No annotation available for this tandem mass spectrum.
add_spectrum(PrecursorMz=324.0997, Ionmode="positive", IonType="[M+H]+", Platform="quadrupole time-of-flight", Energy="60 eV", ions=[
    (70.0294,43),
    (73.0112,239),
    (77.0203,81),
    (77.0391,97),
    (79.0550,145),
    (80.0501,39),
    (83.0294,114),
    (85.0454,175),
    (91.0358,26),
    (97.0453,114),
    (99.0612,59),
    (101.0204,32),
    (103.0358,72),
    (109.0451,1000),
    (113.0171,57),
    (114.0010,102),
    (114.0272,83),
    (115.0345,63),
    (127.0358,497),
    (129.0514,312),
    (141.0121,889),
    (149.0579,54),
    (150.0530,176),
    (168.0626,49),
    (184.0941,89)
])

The [M+H]+ assignment implies a neutral mass of 324.0997 - 1.0073 = 323.0924 Da.
Got 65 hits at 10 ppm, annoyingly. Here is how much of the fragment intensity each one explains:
C13H20F2NO2PS +1.2 ppm, 100%
C12H16F3N3O2S +2.8 ppm, 100%
C12H19F2N3OS2 -4.1 ppm, 100%
C15H15F2N3OS +6.3 ppm, 96%
Coverage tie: C12H16F3N3O2S and C12H19F2N3OS2. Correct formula C12H16F3N3O2S, mass error +2.8 ppm, RDBE 5.
Major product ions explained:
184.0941 C7H13F3NO+, loss of C5H4N2OS
150.0530 C6H7F3N+, loss of C6H10N2O2S
141.0121 C5H5N2OS+, loss of C7H12F3NO
129.0514 C7H7F2+, loss of C5H10FN3O2S
115.0345 C6H5F2+, loss of C6H12FN3O2S
103.0358 C5H5F2+, loss of C7H12FN3O2S
77.0203 C3H3F2+, loss of C9H14FN3O2S
Annotation: Cc1cnc(NC(=O)N2CCC(C(O)C(F)(F)F)CC2)s1, C12H16F3N3O2S
